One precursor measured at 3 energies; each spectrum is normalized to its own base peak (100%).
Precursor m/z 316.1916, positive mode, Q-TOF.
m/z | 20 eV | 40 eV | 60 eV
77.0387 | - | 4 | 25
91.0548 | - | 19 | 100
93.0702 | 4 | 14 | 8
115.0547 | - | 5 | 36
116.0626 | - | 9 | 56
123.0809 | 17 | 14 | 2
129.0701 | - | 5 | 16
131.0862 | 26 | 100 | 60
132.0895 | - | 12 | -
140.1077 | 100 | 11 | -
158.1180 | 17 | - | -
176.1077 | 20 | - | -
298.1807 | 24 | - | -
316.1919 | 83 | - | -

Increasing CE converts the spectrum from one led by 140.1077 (C8H14NO+) to one led by 91.0548 (C7H7+).
Adduct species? [M+H]+. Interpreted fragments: 298.1807 C19H24NO2+, 176.1077 C11H14NO+, 158.1180 C8H16NO2+, 140.1077 C8H14NO+, 131.0862 C10H11+, 129.0701 C10H9+, 123.0809 C8H11O+, 116.0626 C9H8+. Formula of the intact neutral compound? C19H25NO3. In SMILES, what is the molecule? O=C(Cc1cccc(C2CC2)c1)NC1CC(O)C12CCOCC2.
